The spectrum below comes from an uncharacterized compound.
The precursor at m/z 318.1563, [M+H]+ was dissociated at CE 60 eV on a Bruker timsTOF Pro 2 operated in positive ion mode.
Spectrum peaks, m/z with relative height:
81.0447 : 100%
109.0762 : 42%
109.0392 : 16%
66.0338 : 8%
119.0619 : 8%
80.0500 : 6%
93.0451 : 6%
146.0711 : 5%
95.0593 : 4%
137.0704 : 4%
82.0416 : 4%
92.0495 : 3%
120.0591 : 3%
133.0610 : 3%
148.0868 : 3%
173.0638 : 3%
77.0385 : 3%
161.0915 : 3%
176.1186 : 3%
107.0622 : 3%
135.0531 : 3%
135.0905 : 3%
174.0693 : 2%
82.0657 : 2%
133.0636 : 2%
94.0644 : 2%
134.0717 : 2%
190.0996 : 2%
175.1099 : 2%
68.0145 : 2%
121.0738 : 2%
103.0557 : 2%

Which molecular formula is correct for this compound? C15H19N5O3. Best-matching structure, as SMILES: CCn1cc(C2OCCC2NC(=O)c2cc(C)nc(O)n2)cn1. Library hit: N-[(2R,3S)-2-(1-ethyl-1H-pyrazol-4-yl)oxolan-3-yl]-2-hydroxy-6-methylpyrimidine-4-carboxamide.
